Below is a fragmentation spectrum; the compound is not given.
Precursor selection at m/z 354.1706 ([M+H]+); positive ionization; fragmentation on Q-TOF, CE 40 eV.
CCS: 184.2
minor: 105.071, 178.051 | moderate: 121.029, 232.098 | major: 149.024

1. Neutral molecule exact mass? 353.1627
2. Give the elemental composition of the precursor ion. C21H24NO4+
3. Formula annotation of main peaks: 232.098 C13H14NO3+; 149.024 C8H5O3+; 121.029 C7H5O2+
4. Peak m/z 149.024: C8H5O3+
5. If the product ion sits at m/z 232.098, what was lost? C8H10O
6. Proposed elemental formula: C21H23NO4
7. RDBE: 11
8. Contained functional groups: carboxylic acid, amide, benzene ring, piperidine
9. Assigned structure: C1CC(OCCc2ccccc2)CCN1C(=O)c1ccc(C(=O)O)cc1
